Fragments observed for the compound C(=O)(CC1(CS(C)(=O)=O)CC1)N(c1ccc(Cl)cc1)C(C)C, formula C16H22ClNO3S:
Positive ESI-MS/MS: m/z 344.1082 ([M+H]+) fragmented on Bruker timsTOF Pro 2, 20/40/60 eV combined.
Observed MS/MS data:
(344.1085, 48), (264.1158, 24), (196.0530, 11), (175.0429, 100), (170.0737, 17), (154.0061, 37), (147.0480, 88), (126.0111, 49)
